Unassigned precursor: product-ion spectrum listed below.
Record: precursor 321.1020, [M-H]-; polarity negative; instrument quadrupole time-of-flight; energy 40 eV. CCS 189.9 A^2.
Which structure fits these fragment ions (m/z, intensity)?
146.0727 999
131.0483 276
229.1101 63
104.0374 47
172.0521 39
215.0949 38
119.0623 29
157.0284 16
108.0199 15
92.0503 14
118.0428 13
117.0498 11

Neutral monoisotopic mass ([M-H]-): 321.1020 + 1.0073 = 322.1093 Da
formula_candidates=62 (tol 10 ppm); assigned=C14H18N4O3S; error=-2.1 ppm; rdbe=8
Taking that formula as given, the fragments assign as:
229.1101 C12H13N4O-, loss of C2H4O2S
215.0949 C11H11N4O-, loss of C3H6O2S
172.0521 C9H6N3O-, loss of C5H11NO2S
146.0727 C8H8N3-, loss of C6H9NO3S
Interpreted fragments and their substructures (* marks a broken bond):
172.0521 *C(=O)c1c[nH]cc1-c1cnn(C)c1
146.0727 *c1c[nH]cc1-c1cnn(C)c1
Candidate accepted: CC1CN(C(=O)c2c[nH]cc2-c2cnn(C)c2)CCS1(=O)=O, C14H18N4O3S.
Similar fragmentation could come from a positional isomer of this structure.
